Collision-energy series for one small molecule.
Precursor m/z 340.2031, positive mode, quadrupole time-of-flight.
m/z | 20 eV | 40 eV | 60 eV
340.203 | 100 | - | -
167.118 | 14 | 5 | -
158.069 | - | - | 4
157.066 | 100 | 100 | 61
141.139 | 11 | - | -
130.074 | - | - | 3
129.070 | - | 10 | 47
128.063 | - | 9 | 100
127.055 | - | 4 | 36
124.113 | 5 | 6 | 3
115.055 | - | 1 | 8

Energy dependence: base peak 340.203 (C20H26N3O2+) at low CE -> 128.063 (C10H8+) at high CE.
- Adduct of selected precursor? [M+H]+
- Formula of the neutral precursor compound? C20H25N3O2
- 2D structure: O=C(NC1CCN(C2CC2)CC1)NC(c1ccccc1)c1ccco1
